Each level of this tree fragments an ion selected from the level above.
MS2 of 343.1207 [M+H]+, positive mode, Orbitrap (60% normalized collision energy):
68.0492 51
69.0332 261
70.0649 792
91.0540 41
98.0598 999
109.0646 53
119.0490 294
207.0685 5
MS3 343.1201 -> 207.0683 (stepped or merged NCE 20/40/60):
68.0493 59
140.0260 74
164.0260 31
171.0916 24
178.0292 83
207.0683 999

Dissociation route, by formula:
C19H20ClN2O2+ -(C8H8O2)-> C11H12ClN2+
Question: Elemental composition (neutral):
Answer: C19H19ClN2O2
Question: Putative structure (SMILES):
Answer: Cc1cccc(C(=O)N(CN2CCCC2=O)c2cccc(Cl)c2)c1
